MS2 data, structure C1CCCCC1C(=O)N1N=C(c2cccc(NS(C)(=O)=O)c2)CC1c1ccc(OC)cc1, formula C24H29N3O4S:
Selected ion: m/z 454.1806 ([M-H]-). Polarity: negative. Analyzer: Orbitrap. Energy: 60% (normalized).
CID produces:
# M/Z | RelativeIntensity (%) | Annotation
63.9617 | 17 | O2S-
76.9695 | 88 | CHO2S-
115.0293 | 13 | C7H3N2-
117.0449 | 62 | C7H5N2-
126.0914 | 18 | C7H12NO-
131.0604 | 15 | C8H7N2-
195.0218 | 100 | C8H7N2O2S-
290.0280 | 21 | 
320.1055 | 15 | 
346.1210 | 12 | 
376.2008 | 10 | C23H26N3O2-
